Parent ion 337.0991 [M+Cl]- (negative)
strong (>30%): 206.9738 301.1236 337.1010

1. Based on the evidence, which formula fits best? C13H22N2O4S
2. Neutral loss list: ClH (hydrogen chloride) to 301.1236
3. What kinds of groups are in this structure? amide, sulfone, piperidine
4. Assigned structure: CC(=O)N1CCCCC1C(=O)NCC1(S(C)(=O)=O)CC1
5. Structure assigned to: 1-acetyl-N-[(1-methanesulfonylcyclopropyl)methyl]piperidine-2-carboxamide
6. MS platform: Orbitrap ID-X
7. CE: NCE 15
